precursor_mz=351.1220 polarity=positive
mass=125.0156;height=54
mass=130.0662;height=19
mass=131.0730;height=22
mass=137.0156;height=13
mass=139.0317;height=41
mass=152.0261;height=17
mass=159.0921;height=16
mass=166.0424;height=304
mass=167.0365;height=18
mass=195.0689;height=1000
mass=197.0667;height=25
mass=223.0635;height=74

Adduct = [M+H]+
Formula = C16H19ClN4O3
Fragments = 223.0635 C11H12ClN2O+, 195.0689 C10H12ClN2+, 166.0424 C9H9ClN+
Groups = lactam; methoxy; tertiary amine; benzene ring; piperazine; aryl chloride
Smiles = C1CNC(=O)C(c2ccccc2Cl)N1Cc1nc(CCOC)no1
Instrument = Bruker timsTOF Pro 2
Collision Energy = 40 eV
Ccs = 176.7
